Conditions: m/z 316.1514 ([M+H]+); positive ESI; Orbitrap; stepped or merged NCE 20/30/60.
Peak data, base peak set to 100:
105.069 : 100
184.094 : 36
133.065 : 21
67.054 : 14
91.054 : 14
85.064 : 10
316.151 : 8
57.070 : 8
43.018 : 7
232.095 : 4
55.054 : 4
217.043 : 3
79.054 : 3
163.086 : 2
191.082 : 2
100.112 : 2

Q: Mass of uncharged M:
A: 315.1446
Q: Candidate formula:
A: C16H20F3NO2
Q: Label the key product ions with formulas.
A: 184.094 C7H13F3NO+; 133.065 C9H9O+; 105.069 C8H9+; 91.054 C7H7+; 85.064 C5H9O+; 67.054 C5H7+; 57.070 C4H9+; 43.018 C2H3O+
Q: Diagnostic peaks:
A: 91.054 = benzyl/tropylium, 57.070 = butyl cation
Q: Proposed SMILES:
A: O=C(CCc1ccccc1)N(CC(F)(F)F)C1CCOCC1
